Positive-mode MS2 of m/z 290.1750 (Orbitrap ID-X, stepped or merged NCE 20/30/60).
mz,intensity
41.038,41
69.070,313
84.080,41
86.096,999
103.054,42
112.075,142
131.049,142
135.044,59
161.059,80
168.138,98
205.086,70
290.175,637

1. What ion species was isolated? [M+H]+
2. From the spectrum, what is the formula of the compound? C17H23NO3
3. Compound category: Benzodioxoles
4. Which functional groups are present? amide; benzene ring; piperidine
5. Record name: Tetrahydropiperine
6. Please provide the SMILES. O=C(CCCCc1ccc2c(c1)OCO2)N1CCCCC1
7. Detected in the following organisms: Piper tuberculatum, Piper swartzianum, Piper longum
